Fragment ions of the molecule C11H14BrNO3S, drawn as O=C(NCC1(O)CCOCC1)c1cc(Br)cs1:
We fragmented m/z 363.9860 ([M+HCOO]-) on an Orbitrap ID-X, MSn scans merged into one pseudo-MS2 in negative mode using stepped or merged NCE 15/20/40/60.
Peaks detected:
intense: [317.9797 [C11H13BrNO3S-] 160.9063 [C4H2BrS-] 156.0664 [C7H10NO3-] 78.9188 [Br-] 41.9983 [CNO-]]
faint: [44.9977]
